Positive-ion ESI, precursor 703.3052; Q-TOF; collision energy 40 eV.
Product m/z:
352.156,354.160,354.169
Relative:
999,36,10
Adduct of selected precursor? [2M+H]+. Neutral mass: 351.1495. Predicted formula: C19H18FN5O. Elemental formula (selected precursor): C38H37F2N10O2+.
